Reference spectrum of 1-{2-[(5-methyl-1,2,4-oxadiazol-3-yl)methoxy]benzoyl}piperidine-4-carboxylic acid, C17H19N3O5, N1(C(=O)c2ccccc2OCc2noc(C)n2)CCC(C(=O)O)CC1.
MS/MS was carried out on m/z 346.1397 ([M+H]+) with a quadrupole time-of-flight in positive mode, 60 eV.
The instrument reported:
mzs <- c(92.027, 93.034, 97.040, 120.021, 121.029, 186.056)
intensities <- c(12, 15, 8, 7, 100, 4)
assignment <- c(NA, "C6H5O+", "C4H5N2O+", NA, "C7H5O2+", "C11H8NO2+")
